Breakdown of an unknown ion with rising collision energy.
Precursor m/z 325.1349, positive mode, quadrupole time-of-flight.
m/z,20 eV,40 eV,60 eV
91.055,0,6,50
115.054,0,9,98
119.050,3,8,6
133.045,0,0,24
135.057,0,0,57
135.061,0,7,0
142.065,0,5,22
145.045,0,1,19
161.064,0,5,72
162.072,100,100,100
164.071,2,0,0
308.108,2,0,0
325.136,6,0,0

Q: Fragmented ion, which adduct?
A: [M+H]+
Q: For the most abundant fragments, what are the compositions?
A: 162.072 C10H9FN+; 161.064 C10H8FN+; 145.045 C10H6F+; 142.065 C10H8N+; 133.045 C9H6F+; 115.054 C9H7+; 91.055 C7H7+
Q: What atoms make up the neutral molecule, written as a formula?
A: C19H17FN2O2
Q: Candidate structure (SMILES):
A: O=C(NCCc1c[nH]c2cc(F)ccc12)C1COc2ccccc21
Q: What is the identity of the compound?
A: N-[2-(6-fluoro-1H-indol-3-yl)ethyl]-2,3-dihydro-1-benzofuran-3-carboxamide
